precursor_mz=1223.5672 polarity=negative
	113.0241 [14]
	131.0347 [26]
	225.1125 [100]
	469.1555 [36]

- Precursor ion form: [M-H]-
- Suggest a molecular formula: C57H92O28
- Fragment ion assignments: 469.1555 C18H29O14-, 131.0347 C5H7O4-, 113.0241 C5H5O3-
- Molecule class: Lipids and lipid-like molecules > Prenol lipids > Terpene glycosides
- Biosynthetic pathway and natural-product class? Terpenoids; Triterpenoids
- Translate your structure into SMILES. OCC1OC(OC2C(O)CC3(C)C(C(O)CC4(C)C3CC=C3C5CC(C)(C)CCC5(C(=O)OC5OCC(O)C(O)C5OC5OC(C)C(OC6OCC(O)C(OC7OCC(O)(CO)C7O)C6O)C(O)C5O)C(O)CC34C)C2(C)CO)C(O)C(O)C1O
- Annotated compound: Butyroside B
- Known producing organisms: Diploknema butyracea
- MS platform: Orbitrap ID-X
- Which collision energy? NCE 30%
